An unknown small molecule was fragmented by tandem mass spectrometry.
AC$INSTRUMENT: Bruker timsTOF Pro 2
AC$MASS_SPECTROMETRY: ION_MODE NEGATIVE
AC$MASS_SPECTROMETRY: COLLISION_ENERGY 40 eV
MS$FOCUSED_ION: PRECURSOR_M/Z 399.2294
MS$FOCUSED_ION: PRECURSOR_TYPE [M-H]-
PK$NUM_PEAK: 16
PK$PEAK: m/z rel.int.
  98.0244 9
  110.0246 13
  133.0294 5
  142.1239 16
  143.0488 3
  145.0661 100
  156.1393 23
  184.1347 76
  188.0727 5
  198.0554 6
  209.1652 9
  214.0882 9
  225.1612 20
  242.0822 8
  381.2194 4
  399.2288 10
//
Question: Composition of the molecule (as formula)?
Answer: C23H32N2O4
Question: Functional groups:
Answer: amide; alcohol; benzene ring; pyrrolidine; furan
Question: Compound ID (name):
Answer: rac-2-ethyl-N-[(3R,4R)-1-(3-ethyl-2-methylpentanoyl)-4-hydroxypyrrolidin-3-yl]-1-benzofuran-3-carboxamide
Question: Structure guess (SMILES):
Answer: CCc1oc2ccccc2c1C(=O)NC1CN(C(=O)C(C)C(CC)CC)CC1O
